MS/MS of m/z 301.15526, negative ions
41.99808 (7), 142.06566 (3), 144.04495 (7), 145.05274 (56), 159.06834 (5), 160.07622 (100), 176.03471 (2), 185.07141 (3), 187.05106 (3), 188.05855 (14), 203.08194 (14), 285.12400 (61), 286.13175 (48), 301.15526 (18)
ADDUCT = [M-H]-
FORMULA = C17H22N2O3
FRAGMENTS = 285.12400 C16H17N2O3-, 160.07622 C10H10NO-, 145.05274 C9H7NO-
DIAGNOSTIC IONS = 41.99808 = cyanate
RDBE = 8
SMILES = CC1(C)C(=O)Nc2ccc(C(=O)NC3CCC(O)CC3)cc21
INSTRUMENT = Orbitrap ID-X
COLLISION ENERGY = 60% (normalized)
